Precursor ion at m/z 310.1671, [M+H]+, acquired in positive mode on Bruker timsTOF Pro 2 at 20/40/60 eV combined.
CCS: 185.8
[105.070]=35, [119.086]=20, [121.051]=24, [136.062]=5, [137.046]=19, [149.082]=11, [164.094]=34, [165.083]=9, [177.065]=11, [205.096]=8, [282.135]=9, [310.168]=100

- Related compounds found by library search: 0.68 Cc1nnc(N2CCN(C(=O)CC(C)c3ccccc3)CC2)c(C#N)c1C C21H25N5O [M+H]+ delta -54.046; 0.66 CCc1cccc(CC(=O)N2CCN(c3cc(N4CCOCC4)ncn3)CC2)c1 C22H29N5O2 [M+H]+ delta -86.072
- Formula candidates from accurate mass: C17H19N5O (+2.8 ppm), C16H23NO5 (+7.1 ppm), C14H25F2NO2S (+7.8 ppm), C14H29ClNO2P (-8.5 ppm); 21 CHNOPSFCl formulas within 10 ppm
- Neutral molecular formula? C17H19N5O
- what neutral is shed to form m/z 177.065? C10H13
- 2D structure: n1cc(NCC)ncc1-c1noc(CCc2ccccc2C)n1
